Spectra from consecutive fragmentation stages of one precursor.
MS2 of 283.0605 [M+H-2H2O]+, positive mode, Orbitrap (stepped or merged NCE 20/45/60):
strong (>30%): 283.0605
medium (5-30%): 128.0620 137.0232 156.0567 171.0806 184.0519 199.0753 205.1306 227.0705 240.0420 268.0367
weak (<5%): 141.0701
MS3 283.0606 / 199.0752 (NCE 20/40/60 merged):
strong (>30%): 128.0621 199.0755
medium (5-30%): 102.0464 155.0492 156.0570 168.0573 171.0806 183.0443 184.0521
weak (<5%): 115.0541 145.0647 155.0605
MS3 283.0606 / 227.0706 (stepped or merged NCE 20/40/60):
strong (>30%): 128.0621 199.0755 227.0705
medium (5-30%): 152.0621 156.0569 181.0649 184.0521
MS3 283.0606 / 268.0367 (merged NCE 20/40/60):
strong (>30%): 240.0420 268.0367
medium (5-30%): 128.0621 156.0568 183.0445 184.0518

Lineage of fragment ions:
C16H11O5+, minus C3O3 gives C13H11O2+
C16H11O5+, minus C2O2 gives C14H11O3+
C16H11O5+, minus CH3 gives C15H8O5+
What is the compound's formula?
C16H14O7
NP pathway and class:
Polyketides > Aromatic polyketides
SMILES:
COC(=O)c1cc(O)cc(O)c1C(=O)c1c(O)cc(C)cc1O
Structure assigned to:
methyl 2-(2,6-dihydroxy-4-methylbenzoyl)-3,5-dihydroxybenzoate
In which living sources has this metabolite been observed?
Aspergillus wentii
